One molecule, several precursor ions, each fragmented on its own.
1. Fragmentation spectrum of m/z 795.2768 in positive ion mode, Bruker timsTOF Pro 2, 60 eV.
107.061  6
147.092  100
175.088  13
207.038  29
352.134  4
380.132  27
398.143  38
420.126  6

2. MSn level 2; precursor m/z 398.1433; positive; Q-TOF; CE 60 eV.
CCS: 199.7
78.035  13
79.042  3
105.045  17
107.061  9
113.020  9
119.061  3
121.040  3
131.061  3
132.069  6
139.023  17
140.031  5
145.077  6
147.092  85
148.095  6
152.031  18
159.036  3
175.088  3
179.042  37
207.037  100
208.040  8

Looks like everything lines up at 397.1348 from 795.2768 as [2M+H]+; 397.1360 from 398.1433 as [M+H]+ neutral.
Molecular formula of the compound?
C20H17F2N5O2
Assign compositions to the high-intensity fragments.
from the [2M+H]+ precursor, 380.132 C20H16F2N5O+, 147.092 C9H11N2+, 107.061 C6H7N2+
Which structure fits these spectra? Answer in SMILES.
O=C(NC1CCCN(c2cccnc2)C1=O)c1ccn(-c2c(F)cccc2F)n1
